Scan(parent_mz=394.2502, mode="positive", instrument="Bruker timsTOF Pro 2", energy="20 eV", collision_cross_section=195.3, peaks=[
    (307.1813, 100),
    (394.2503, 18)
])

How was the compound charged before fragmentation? [M+H]+
Formulas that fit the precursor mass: C24H31N3O2 (+3.3 ppm), C20H37ClFNO3 (-4.3 ppm), C21H35ClF3N (+4.9 ppm), C19H29F2N7 (-5.9 ppm), C29H31N (-6.9 ppm); 38 CHNOPSFCl formulas within 10 ppm
What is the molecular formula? C24H31N3O2
Identify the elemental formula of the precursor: C24H32N3O2+
Assign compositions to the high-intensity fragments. 307.1813 C20H23N2O+
2D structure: Cc1cc(C)c(N2CCC(Nc3ccccc3CN3CCOCC3)C2=O)c(C)c1
